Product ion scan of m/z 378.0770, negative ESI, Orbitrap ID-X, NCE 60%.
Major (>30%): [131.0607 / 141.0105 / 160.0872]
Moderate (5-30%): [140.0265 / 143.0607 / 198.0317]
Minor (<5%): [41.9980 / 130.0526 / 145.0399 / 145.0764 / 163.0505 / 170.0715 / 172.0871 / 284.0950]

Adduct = [M+Cl]-
Neutral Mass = 343.1088
Precursor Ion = C18H18Cl2N3O2-
Diagnostic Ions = 41.9980 = cyanate
Formula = C18H18ClN3O2
Groups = amide, benzene ring, imidazole, aryl chloride
Name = N-[2-(1H-benzimidazol-2-yl)ethyl]-2-(4-chloro-2-methylphenoxy)acetamide
Smiles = Cc1cc(Cl)ccc1OCC(=O)NCCc1nc2ccccc2[nH]1
